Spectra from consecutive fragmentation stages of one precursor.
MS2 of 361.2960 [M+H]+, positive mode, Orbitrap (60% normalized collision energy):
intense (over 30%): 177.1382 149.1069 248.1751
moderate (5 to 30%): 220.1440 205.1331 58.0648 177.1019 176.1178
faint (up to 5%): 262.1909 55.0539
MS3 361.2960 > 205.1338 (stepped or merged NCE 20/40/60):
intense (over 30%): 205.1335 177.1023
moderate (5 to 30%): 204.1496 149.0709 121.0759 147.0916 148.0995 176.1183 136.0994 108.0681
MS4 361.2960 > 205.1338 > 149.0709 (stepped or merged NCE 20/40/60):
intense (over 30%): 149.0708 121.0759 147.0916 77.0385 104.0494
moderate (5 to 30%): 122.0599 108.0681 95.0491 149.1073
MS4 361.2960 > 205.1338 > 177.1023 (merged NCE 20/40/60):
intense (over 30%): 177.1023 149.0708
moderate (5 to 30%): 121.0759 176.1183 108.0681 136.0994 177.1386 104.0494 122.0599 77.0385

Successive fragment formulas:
C21H37N4O+ -(C9H20N2)-> C12H17N2O+ -(C4H8)-> C8H9N2O+
C21H37N4O+ -(C9H20N2)-> C12H17N2O+ -(C2H4)-> C10H13N2O+
formula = C21H36N4O
smiles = CCN(CC)c1cc(CCC(=O)NCCN(C)C2CCCCC2)ccn1
